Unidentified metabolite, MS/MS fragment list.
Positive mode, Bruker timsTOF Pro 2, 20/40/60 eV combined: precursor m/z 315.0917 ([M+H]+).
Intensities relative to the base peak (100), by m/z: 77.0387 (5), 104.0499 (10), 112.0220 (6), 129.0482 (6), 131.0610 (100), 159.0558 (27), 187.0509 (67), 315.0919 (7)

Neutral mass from [M+H]+: 315.0917 - 1.0073 = 314.0844 Da.
Of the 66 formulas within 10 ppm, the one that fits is C15H14N4O2S (+2.2 ppm, RDBE 11).
Peak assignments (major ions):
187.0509 C10H7N2O2+, loss of C5H8N2S
159.0558 C9H7N2O+, loss of C6H8N2OS
131.0610 C8H7N2+, loss of C7H8N2O2S
129.0482 C5H9N2S+, loss of C10H6N2O2
112.0220 C5H6NS+, loss of C10H9N3O2
77.0387 C6H5+, loss of C9H10N4O2S; phenyl
Fragment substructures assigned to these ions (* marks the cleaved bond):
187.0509 *C(=O)Cn1c(=O)cnc2ccccc21
159.0558 *Cn1c(=O)cnc2ccccc21
129.0482 *NCc1nc(C)cs1
112.0220 *Cc1nc(C)cs1
Spectrum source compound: Cc1csc(CNC(=O)Cn2c(=O)cnc3ccccc32)n1, C15H14N4O2S.
